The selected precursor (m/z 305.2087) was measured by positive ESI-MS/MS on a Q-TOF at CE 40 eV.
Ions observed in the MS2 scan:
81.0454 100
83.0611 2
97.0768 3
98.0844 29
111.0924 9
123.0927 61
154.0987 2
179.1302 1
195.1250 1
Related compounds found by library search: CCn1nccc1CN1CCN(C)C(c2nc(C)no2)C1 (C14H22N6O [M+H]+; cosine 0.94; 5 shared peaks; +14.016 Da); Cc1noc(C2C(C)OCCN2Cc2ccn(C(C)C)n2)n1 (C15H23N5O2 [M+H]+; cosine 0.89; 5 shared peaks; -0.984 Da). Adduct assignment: [M+H]+. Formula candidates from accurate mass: C15H24N6O (+0.9 ppm), C20H26F2 (+3.8 ppm), C17H30F2S (-7.2 ppm), C17H33ClS (+7.5 ppm), C15H29FN2OS (+9.7 ppm); 13 CHNOPSFCl formulas within 10 ppm. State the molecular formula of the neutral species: C15H24N6O. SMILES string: Cc1noc(C2CN(Cc3ccnn3C(C)C)CCN2C)n1. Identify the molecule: 1-methyl-2-(3-methyl-1,2,4-oxadiazol-5-yl)-4-{[1-(propan-2-yl)-1H-pyrazol-5-yl]methyl}piperazine.
